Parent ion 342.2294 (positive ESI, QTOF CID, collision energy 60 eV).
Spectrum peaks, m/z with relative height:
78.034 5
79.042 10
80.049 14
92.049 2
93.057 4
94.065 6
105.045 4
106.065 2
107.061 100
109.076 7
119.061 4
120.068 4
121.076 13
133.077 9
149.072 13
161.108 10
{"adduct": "[M+H]+", "formula": "C19H27N5O", "smiles": "Cc1nn(C)cc1C1OCCC1NC1CCN(c2ccncc2)CC1"}
